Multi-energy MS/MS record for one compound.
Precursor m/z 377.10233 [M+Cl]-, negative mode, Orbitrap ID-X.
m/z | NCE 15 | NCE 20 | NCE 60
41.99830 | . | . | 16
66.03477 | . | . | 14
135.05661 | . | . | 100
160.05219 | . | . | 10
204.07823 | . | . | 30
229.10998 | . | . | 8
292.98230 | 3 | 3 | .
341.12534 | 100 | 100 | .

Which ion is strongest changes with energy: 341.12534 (C17H17N4O4-) at the low end, 135.05661 (C7H7N2O-) at the high end.
Question: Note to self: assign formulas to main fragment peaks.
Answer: 341.12534 C17H17N4O4-, 204.07823 C10H10N3O2-, 160.05219 C8H6N3O-, 135.05661 C7H7N2O-, 66.03477 C4H4N-, 41.99830 CNO-
Question: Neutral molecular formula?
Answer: C17H18N4O4
Question: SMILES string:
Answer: O=C(c1ccoc1)N1CCN(C(=O)c2cc(=O)[nH]c(C3CC3)n2)CC1
